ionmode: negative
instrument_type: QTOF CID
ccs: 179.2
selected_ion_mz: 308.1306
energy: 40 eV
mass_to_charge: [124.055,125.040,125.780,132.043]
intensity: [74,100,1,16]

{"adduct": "[M-H]-", "formula": "C16H20FNO4", "fragments": "124.055 C7H7FN-", "smiles": "Cc1ccc(F)c(OCC(=O)NC2CCC(C(=O)O)CC2)c1"}
